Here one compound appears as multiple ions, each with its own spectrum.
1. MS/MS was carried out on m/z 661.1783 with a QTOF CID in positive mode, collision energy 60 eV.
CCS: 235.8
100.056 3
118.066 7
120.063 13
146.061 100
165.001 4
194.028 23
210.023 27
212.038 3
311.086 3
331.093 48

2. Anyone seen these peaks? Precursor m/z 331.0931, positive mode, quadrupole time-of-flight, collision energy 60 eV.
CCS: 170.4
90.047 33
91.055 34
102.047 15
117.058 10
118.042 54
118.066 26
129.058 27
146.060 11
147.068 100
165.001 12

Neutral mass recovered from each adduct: 330.0855 from 661.1783 as [2M+H]+, 330.0858 from 331.0931 as [M+H]+.
{"formula": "C14H16F2N2O3S", "fragments": "from the [2M+H]+ precursor, 212.038 C9H10NO3S+; 146.061 C9H8NO+; 120.063 C5H8F2N+", "smiles": "O=C1NCCc2ccc(S(=O)(=O)N(CC(F)F)C3CC3)cc21"}
